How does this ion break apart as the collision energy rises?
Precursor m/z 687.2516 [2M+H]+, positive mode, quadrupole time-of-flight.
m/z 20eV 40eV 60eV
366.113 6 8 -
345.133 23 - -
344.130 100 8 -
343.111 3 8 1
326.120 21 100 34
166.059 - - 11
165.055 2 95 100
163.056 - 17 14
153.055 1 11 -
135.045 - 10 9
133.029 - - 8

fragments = 163.056 C10H8FO+; 153.055 C8H9O3+; 135.045 C8H7O2+
formula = C19H18FNO4
name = 5-({[2-(3-fluorophenyl)cyclopropyl]formamido}methyl)-2-methoxybenzoic acid
smiles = c1cc(CNC(=O)C2CC2c2cccc(F)c2)cc(C(=O)O)c1OC
